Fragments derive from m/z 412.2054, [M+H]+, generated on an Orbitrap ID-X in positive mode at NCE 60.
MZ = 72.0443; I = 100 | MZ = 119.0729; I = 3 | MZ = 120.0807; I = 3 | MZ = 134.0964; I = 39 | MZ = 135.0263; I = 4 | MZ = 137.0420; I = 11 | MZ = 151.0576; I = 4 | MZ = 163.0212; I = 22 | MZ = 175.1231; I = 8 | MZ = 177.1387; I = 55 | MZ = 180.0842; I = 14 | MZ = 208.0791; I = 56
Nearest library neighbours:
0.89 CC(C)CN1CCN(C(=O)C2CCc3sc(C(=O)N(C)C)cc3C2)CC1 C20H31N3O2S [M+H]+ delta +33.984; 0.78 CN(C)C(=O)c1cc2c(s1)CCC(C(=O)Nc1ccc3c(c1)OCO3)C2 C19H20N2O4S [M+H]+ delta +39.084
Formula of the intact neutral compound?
C23H29N3O2S
RDBE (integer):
11
Identify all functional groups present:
amide, aniline nitrogen, benzene ring, piperazine, thiophene
Resolved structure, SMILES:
Cc1cccc(N2CCN(C(=O)C3CCc4sc(C(=O)N(C)C)cc4C3)CC2)c1
Record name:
N,N-DIMETHYL-5-[4-(3-METHYLPHENYL)PIPERAZINE-1-CARBONYL]-4,5,6,7-TETRAHYDRO-1-BENZOTHIOPHENE-2-CARBOXAMIDE
